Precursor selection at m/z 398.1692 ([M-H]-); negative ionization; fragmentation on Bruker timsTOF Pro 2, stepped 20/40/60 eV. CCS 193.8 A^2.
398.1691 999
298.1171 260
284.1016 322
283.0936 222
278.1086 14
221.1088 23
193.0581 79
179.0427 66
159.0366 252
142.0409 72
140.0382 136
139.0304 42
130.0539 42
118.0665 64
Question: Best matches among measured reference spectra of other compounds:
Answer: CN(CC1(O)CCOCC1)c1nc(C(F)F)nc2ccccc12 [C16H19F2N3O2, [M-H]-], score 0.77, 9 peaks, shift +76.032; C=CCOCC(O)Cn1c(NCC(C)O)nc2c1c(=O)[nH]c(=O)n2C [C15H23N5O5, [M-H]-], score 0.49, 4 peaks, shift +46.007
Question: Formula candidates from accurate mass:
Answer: C16H29Cl2F2N5 (-0.8 ppm), C22H23F2N3O2 (+1.6 ppm), C16H28F3N3O3S (-9.7 ppm); 93 CHNOPSFCl formulas within 10 ppm
Question: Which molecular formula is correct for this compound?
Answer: C22H23F2N3O2
Question: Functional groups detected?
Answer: alcohol; benzene ring; pyrimidine
Question: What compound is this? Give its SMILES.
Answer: OC1(CN(Cc2ccccc2)c2nc(C(F)F)nc3ccccc23)CCOCC1
